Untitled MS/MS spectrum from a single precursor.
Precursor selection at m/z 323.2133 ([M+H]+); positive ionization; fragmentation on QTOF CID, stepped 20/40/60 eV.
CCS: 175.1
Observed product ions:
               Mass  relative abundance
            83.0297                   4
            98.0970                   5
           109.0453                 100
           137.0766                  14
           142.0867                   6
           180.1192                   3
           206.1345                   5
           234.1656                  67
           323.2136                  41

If [M+H]+ is correct, the neutral compound is 323.2133 - 1.0073 = 322.2060 Da.
Filtering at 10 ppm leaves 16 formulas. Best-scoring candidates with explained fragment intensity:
C18H27FN2O2 +1.1 ppm, 100%
C10H26N8O4 -5.2 ppm, 5%
C11H24F2N8O +5.9 ppm, 40%
C13H30N4O3S +6.7 ppm, 42%
C14H23FN8 +9.5 ppm, 64%
m/z 234.1656 fits C18H27FN2O2 (as C15H21FN+) and rules out C14H23FN8.
Fragments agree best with C18H27FN2O2, which has 6 rings plus double bonds and a +1.1 ppm error.
Product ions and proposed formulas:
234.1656 C15H21FN+, loss of C3H7NO2
206.1345 C13H17FN+, loss of C5H11NO2
142.0867 C7H12NO2+, loss of C11H16FN
137.0766 C9H10F+, loss of C9H18N2O2
109.0453 C7H6F+, loss of C11H22N2O2; fluorobenzyl
These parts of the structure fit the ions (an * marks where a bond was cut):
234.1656 *C1CCCN(CC(C)c2ccc(F)cc2)CC1
137.0766 *CC(C)c1ccc(F)cc1
109.0453 *C(*)c1ccc(F)cc1
Match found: C18H27FN2O2 / CC(CN1CCCC(N(C)CC(=O)O)CC1)c1ccc(F)cc1
